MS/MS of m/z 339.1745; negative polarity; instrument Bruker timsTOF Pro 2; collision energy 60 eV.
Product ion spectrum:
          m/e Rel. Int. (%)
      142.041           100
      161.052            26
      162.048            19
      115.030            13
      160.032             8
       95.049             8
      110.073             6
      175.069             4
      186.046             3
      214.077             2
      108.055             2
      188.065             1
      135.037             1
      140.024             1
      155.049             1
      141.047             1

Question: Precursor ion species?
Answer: [M-H]-
Question: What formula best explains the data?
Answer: C18H21FN6
Question: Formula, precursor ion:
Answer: C18H20FN6-
Question: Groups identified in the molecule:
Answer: benzene ring, piperidine, pyrazole, pyrimidine, aryl fluoride
Question: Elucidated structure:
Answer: Cc1cc(N2CCCC(Nc3ncnc4c(F)cccc34)C2)n(C)n1
